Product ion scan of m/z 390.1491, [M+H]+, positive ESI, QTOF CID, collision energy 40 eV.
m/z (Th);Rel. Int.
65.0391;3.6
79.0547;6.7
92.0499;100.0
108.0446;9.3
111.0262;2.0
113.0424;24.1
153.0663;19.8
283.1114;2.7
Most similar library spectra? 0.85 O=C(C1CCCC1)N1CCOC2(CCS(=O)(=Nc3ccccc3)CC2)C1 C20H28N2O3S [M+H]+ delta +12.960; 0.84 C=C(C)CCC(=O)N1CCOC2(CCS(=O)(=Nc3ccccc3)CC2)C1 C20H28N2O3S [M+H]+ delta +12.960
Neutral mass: 389.1409
Formula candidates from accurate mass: C12H23N9O2S2 (+0.5 ppm), C19H23N3O4S (+2.3 ppm), C16H19N7O5 (-7.6 ppm), C15H25FN5O2PS (-8.3 ppm); 110 CHNOPSFCl formulas within 10 ppm
What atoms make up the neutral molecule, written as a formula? C19H23N3O4S
Best-matching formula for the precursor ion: C19H24N3O4S+
Which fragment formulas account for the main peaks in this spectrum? 153.0663 C7H9N2O2+; 108.0446 C6H6NO+; 92.0499 C6H6N+; 79.0547 C6H7+; 65.0391 C5H5+
What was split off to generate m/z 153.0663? C12H15NO2S
Putative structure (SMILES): Cc1conc1C(=O)N1CCOC2(CCS(=O)(=Nc3ccccc3)CC2)C1
